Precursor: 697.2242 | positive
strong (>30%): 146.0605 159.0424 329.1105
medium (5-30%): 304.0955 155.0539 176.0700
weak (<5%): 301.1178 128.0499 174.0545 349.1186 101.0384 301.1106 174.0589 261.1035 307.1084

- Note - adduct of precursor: [2M+H]+
- Molecular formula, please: C18H15F3N2O2
- Assign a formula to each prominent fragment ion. 176.0700 C10H10NO2+, 146.0605 C9H8NO+, 128.0499 C9H6N+
- Proposed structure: O=C1CC(C(=O)NCc2ccc(C(F)(F)F)cc2)c2ccccc2N1
- Instrument: Bruker timsTOF Pro 2
- Which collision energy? 60 eV
- Collision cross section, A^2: 237.2
